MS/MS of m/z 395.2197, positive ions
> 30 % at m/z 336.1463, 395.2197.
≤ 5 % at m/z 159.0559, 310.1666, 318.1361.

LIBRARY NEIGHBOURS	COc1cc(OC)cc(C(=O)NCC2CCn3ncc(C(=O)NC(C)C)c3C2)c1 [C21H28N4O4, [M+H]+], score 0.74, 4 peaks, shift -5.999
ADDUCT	[M+H]+
NEUTRAL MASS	394.2117
FORMULA	C21H26N6O2
PRECURSOR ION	C21H27N6O2+
FRAGMENTS	336.1463 C18H18N5O2+, 318.1361 C18H16N5O+, 159.0559 C9H7N2O+
SMILES	CC(C)NC(=O)c1cnn2c1CC(CNC(=O)c1ccc3c(c1)ncn3C)CC2
INSTRUMENT	Bruker timsTOF Pro 2
COLLISION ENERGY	20 eV
CCS	194.8
